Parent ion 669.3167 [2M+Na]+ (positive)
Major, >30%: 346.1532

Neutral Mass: 323.1634
Formula: C19H21N3O2
Fragments: 346.1532 C19H21N3NaO2+
Rdbe: 11
Instrument: Bruker timsTOF Pro 2
Collision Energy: 60 eV
Ccs: 272.0
